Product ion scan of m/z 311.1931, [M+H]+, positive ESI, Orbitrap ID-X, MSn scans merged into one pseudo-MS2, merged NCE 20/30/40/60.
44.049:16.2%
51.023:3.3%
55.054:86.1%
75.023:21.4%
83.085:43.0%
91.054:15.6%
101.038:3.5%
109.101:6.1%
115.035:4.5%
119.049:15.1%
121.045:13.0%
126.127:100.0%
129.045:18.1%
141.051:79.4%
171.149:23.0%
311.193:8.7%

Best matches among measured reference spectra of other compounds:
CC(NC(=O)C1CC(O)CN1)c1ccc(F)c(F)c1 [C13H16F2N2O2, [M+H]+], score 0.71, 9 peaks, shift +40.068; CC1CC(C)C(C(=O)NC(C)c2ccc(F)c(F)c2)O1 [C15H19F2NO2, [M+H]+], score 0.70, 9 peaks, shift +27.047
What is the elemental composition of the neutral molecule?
C17H24F2N2O
What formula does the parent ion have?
C17H25F2N2O+
Precursor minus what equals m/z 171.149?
C8H6F2
Deduced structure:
CC(NC(=O)C(N)CC1CCCCC1)c1ccc(F)c(F)c1
